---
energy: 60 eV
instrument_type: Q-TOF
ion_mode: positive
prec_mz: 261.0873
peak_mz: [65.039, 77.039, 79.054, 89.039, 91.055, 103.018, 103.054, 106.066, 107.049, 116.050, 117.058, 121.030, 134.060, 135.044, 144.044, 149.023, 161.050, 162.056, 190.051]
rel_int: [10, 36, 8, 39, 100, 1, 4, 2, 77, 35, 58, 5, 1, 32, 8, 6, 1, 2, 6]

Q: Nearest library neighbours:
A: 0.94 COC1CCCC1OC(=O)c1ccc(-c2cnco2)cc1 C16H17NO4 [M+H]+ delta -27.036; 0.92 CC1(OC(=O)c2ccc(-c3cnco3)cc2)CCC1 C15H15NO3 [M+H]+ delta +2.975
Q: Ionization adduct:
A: [M+H]+
Q: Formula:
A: C13H12N2O4
Q: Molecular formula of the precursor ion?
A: C13H13N2O4+
Q: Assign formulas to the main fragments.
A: 117.058 C8H7N+; 116.050 C8H6N+; 107.049 C7H7O+; 89.039 C7H5+; 77.039 C6H5+
Q: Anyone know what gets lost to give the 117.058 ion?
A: C5H6NO4
Q: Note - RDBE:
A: 9
Q: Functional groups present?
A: ester; amide; benzene ring
Q: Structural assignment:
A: CC(OC(=O)c1ccc(-c2cnco2)cc1)C(N)=O
